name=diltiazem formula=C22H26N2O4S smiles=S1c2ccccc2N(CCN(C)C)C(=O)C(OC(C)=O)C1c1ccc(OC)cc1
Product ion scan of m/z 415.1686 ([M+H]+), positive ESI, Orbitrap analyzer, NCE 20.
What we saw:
peak_mz: [178.0319, 415.1678, 370.1100, 310.0893, 312.1049, 72.0806, 223.0895, 137.0595]
intensity: [100, 20, 6, 4, 4, 3, 3, 2]
assignment: ["C9H8NOS+", "C22H27N2O4S+", "C20H20NO4S+", "C18H16NO2S+", "C18H18NO2S+", "C4H10N+", "C11H15N2OS+", null]
